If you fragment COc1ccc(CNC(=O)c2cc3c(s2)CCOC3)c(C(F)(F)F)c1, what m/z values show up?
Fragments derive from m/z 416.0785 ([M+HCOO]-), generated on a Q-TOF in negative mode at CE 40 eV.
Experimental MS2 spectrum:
strong (>30%): 109.012 139.022
medium (5-30%): 186.020 215.020
weak (<5%): 131.036 200.032 210.038
CCS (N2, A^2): 260.0
